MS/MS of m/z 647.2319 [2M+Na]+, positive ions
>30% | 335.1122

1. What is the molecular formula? C16H16N4O3
2. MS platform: Bruker timsTOF Pro 2
3. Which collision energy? 20/40/60 eV combined
4. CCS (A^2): 248.5
